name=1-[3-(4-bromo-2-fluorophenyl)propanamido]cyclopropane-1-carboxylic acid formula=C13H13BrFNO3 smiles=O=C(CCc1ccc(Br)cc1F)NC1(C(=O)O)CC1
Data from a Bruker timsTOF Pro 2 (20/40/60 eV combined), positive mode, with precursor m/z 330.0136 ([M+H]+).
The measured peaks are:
strong (>30%): 284.008 200.971 186.956 122.053 102.056
medium (5-30%): 314.001 312.004 230.964 121.045 108.037 107.030 96.038
weak (<5%): 84.046
CCS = 161.0
